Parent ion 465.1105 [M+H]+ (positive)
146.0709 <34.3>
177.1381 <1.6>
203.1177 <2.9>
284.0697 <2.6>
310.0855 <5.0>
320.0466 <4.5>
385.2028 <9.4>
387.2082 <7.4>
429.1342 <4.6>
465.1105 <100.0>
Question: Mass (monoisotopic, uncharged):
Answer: 464.1031
Question: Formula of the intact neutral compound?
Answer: C22H18Cl2N8
Question: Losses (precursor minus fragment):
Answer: ClH (hydrogen chloride) to 429.1342
Question: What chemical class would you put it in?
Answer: Organoheterocyclic compounds > Diazines > Pyrimidines and pyrimidine derivatives
Question: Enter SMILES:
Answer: Cc1cnc(-c2cnc(NCCNc3ccc(C#N)cn3)nc2-c2ccc(Cl)cc2Cl)[nH]1
Question: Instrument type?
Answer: Orbitrap ID-X
Question: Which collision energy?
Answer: NCE 20%
